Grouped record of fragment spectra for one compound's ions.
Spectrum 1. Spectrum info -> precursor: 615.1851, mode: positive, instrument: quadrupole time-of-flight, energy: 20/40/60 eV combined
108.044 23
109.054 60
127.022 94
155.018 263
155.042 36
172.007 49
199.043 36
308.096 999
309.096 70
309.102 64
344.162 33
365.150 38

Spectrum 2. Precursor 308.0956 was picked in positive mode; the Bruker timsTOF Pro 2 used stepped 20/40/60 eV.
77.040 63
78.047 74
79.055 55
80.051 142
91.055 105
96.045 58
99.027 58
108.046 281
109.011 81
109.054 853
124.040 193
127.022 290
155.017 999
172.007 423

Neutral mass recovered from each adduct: 307.0889 from 615.1851 as [2M+H]+; 307.0883 from 308.0956 as [M+H]+.
{"formula": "C15H17NO4S", "fragments": "from the [M+H]+ precursor, 172.007 C6H6NO3S+, 155.017 C7H7O2S+, 127.022 C6H7OS+, 109.054 C6H7NO+, 108.046 C6H6NO+", "smiles": "CCOc1ccc(C)cc1S(=O)(=O)Nc1cccc(O)c1"}
